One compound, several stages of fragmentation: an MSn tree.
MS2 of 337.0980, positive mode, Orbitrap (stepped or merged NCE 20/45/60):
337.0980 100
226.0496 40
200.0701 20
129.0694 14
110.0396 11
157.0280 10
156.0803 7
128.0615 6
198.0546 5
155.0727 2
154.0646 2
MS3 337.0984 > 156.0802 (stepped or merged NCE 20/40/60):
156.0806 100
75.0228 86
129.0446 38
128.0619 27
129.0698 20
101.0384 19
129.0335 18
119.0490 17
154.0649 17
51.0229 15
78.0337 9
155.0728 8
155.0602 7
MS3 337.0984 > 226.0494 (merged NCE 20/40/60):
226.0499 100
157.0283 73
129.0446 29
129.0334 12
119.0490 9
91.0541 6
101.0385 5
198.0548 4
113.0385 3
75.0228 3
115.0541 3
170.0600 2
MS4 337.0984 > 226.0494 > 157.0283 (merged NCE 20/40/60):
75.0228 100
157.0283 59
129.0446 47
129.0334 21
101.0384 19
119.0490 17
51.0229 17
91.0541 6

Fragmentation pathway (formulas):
C19H14FN2O3+ -(C8H4FNO3)-> C11H10N+
C19H14FN2O3+ -(C6H6FN)-> C13H8NO3+
Q: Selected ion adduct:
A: [M+H]+
Q: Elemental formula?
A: C19H13FN2O3
Q: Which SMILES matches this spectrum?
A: Cn1c(C(=O)Nc2ccccc2F)cc2c(=O)oc3ccccc3c21
Q: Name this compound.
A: N-(2-FLUOROPHENYL)-1-METHYL-4-OXO-1H,4H-CHROMENO[4,3-B]PYRROLE-2-CARBOXAMIDE
